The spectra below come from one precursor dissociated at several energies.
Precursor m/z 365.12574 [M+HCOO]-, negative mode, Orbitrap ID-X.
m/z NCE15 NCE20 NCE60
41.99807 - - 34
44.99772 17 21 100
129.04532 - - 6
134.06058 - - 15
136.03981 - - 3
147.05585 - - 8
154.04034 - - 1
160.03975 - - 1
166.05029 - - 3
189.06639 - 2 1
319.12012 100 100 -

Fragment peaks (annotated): 319.12012 C18H15N4O2-, 134.06058 C8H8NO-, 41.99807 CNO-
From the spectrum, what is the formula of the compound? C18H16N4O2
Structure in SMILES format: NC(=O)c1cccc(CCNC(=O)c2ccc3nccnc3c2)c1
Compound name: N-[2-(3-carbamoylphenyl)ethyl]quinoxaline-6-carboxamide
